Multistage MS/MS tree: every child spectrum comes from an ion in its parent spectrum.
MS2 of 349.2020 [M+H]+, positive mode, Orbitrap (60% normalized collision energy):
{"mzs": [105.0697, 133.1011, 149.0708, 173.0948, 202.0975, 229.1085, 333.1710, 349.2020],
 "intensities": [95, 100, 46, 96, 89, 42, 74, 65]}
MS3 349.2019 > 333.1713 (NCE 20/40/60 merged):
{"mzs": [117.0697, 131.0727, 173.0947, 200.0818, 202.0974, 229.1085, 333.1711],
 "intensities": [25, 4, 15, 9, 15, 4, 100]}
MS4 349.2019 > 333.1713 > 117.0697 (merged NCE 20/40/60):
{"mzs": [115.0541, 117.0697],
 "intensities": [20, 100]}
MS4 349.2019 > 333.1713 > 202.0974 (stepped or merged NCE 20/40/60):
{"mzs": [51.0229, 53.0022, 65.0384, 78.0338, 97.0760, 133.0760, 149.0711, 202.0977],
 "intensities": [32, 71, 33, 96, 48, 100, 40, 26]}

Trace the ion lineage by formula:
C21H25N4O+ -(CH4)-> C20H21N4O+ -(C11H12N4O)-> C9H9+
C21H25N4O+ -(CH4)-> C20H21N4O+ -(C9H9N)-> C11H12N3O+
FORMULA	C21H24N4O
SMILES	Cc1cc(C)n(-c2ccc(C(=O)NCc3ccc(C(C)C)cc3)cn2)n1
NAME	6-(3,5-DIMETHYL-1H-PYRAZOL-1-YL)-N-{[4-(PROPAN-2-YL)PHENYL]METHYL}PYRIDINE-3-CARBOXAMIDE
